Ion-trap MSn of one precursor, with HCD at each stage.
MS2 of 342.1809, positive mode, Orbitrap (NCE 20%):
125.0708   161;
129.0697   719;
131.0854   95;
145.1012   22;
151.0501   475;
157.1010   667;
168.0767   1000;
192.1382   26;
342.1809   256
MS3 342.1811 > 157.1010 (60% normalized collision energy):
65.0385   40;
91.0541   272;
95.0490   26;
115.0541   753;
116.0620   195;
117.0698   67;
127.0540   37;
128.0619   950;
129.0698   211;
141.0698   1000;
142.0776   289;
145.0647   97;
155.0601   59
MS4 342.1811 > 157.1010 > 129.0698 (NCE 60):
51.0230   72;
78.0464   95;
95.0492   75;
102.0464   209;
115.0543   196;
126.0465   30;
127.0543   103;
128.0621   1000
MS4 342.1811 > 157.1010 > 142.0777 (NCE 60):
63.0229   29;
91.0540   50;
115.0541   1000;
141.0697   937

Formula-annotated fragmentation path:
C19H24N3O3+ -(C7H11N3O3)-> C12H13+ -(C2H4)-> C10H9+
C19H24N3O3+ -(C7H11N3O3)-> C12H13+ -(CH3)-> C11H10+
1. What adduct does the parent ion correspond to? [M+H]+
2. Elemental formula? C19H23N3O3
3. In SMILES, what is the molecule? COc1ccc(NC(=O)NC(CC2CCOC2)c2ccccc2)cn1
